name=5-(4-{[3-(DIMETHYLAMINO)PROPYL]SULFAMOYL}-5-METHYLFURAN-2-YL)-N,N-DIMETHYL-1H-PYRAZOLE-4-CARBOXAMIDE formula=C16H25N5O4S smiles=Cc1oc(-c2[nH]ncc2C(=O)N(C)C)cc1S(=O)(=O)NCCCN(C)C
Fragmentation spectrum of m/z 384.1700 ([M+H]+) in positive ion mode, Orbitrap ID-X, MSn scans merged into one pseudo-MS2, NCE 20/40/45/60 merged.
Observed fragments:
M/Z: 46.0650 58.0649 73.0758 86.0961 119.0602 147.0551 164.0817 165.0691 175.0501 189.0293 218.0922 234.0870 294.0540 339.1115 384.1696
Relative: 6 59 6 13 5 8 12 12 16 5 10 14 10 4 100
label: [C2H8N+] [C3H8N+] - [C5H12N+] [C7H7N2+] [C8H7N2O+] - [C5H13N2O2S+] [C9H7N2O2+] - [C11H12N3O2+] - [C12H12N3O4S+] [C14H19N4O4S+] [C16H26N5O4S+]
